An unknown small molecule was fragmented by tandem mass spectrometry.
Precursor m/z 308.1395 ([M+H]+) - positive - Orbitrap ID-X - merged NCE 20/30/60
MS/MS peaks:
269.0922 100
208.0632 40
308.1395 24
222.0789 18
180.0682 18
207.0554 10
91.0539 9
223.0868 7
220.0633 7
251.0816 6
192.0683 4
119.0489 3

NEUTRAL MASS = 307.1321
FRAGMENTS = 222.0789 C14H10N2O+, 208.0632 C13H8N2O+, 180.0682 C12H8N2+
FORMULA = C18H17N3O2
RDBE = 12
SMILES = COc1ccc(-c2c(C(=O)NC3CC3)nc3ccccn23)cc1
